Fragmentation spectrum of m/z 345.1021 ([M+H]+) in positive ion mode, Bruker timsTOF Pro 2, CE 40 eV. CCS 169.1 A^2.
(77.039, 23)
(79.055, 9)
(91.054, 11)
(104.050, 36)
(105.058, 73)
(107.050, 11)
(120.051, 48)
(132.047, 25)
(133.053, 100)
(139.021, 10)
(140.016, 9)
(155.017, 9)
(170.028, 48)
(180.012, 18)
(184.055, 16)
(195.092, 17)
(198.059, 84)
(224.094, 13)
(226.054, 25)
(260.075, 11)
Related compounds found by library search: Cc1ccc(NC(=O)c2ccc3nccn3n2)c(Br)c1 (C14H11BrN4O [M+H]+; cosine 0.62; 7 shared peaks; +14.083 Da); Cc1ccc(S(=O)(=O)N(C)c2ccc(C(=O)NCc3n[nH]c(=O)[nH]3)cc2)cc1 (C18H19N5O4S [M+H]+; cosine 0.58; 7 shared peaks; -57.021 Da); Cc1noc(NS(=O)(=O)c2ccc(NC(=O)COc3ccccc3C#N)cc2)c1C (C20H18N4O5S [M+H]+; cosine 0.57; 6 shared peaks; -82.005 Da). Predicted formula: C16H16N4O3S. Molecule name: 2-(1H-1,2,3-benzotriazol-1-yl)-N-[4-(ethanesulfonyl)phenyl]acetamide. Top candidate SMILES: CCS(=O)(=O)c1ccc(NC(=O)Cn2nnc3ccccc32)cc1.
